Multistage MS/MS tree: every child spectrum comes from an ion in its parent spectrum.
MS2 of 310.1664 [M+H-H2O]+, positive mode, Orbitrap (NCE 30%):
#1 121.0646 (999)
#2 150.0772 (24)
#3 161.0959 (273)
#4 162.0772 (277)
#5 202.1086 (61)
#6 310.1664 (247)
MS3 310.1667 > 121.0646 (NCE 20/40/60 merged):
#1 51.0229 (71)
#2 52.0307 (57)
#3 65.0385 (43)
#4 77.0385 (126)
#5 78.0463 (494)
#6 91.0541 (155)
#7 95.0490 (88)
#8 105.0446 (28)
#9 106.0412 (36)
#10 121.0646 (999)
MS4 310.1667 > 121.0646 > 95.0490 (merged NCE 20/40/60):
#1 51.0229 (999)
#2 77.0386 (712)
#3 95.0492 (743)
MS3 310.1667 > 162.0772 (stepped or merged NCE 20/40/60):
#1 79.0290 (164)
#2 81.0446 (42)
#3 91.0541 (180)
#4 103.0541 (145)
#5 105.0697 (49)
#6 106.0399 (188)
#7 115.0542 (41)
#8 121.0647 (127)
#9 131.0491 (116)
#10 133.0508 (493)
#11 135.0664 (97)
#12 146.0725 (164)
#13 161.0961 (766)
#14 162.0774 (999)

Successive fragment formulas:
C17H20N5O+ -(C9H11N5)-> C8H9O+ -(C2H2)-> C6H7O+
C17H20N5O+ -(C10H12O)-> C7H8N5+
1. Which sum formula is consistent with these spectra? C17H21N5O2
2. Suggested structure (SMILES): C(C)(O)(CNc1ncnc2c1ncn2C)Cc1ccc(OC)cc1
